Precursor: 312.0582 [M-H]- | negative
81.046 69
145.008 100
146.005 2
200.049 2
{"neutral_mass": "313.0652", "formula": "C13H16ClN3O2S", "precursor_ion": "C13H15ClN3O2S-", "name": "N-[1-(3-chlorophenyl)propyl]-1-methyl-1H-pyrazole-4-sulfonamide", "smiles": "O=S(=O)(NC(CC)c1cccc(Cl)c1)c1cnn(C)c1", "instrument": "Bruker timsTOF Pro 2", "collision_energy": "40 eV", "ccs": "168.6"}
